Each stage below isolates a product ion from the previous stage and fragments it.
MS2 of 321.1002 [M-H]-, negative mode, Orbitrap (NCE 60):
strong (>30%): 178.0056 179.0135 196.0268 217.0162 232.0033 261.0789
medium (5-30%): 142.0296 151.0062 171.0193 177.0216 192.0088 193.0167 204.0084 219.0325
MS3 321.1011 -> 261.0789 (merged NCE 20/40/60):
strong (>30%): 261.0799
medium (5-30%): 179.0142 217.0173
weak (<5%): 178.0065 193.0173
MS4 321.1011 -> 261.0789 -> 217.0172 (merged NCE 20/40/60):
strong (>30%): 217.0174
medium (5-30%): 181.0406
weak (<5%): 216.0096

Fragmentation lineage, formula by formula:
C16H18ClN2O3- -(C2H4O2)-> C14H14ClN2O- -(C3H8)-> C11H6ClN2O-
{"formula": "C16H19ClN2O3", "smiles": "COC(=O)c1c(NCCC(C)C)c2cccc(Cl)c2[nH]c1=O", "name": "METHYL 8-CHLORO-4-[(3-METHYLBUTYL)AMINO]-2-OXO-1,2-DIHYDROQUINOLINE-3-CARBOXYLATE"}
